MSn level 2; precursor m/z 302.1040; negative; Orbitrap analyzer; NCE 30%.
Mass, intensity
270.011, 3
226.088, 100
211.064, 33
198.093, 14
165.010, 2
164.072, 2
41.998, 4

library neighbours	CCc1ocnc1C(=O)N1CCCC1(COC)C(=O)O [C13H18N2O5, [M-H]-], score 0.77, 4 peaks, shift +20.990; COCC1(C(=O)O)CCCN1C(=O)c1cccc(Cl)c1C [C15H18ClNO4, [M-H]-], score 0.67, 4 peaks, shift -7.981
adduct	[M-H]-
formula	C16H17NO5
fragments	226.088 C14H12NO2-, 211.064 C13H9NO2-, 198.093 C13H12NO-, 41.998 CNO-
smiles	COc1ccc(C)cc1C(=O)NCc1cc(C(=O)O)c(C)o1
